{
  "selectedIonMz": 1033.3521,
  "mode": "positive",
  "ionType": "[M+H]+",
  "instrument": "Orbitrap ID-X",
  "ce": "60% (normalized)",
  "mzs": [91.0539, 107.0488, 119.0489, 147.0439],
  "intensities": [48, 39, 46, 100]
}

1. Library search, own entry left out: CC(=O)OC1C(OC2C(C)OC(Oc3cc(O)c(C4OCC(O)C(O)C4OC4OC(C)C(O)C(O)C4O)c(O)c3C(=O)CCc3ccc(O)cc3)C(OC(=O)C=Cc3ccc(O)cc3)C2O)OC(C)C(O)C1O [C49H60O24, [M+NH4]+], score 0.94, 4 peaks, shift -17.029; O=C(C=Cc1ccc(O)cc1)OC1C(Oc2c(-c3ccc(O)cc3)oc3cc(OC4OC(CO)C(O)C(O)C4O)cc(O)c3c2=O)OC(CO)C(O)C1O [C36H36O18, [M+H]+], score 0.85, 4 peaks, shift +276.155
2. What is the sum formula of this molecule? C49H60O24
3. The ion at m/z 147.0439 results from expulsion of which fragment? C40H54O22
4. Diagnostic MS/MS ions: 147.0439 = coumaroyl acylium, 107.0488 = hydroxybenzyl, 91.0539 = benzyl/tropylium
5. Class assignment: Carbohydrates and carbohydrate conjugates
6. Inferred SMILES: C1(C)OC(OC2C(C)OC(c3c(O)cc(OC4OC(CO)C(O)C4O)c(C(=O)CCc4ccc(O)cc4)c3O)C(O)C2O)C(O)C(OC(=O)C=Cc2ccc(O)cc2)C1OC1OC(C)C(OC(C)=O)C(O)C1O
